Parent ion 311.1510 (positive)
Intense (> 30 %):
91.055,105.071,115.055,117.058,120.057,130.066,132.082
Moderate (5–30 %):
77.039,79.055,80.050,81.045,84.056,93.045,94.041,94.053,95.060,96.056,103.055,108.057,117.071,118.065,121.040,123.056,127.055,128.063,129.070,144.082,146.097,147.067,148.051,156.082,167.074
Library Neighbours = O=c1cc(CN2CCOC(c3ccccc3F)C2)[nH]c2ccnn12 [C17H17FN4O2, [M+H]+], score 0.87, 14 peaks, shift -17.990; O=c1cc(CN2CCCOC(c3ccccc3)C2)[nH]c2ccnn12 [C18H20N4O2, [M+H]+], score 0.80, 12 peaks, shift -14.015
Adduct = [M+H]+
Formula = C17H18N4O2
Fragments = 132.082 C9H10N+; 130.066 C9H8N+; 120.057 C6H6N3+; 117.058 C8H7N+; 115.055 C9H7+
Smiles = C1COC(c2ccccc2)CN1Cc1cc(=O)n2nccc2[nH]1
Instrument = Bruker timsTOF Pro 2
Collision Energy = 60 eV
Ccs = 176.7
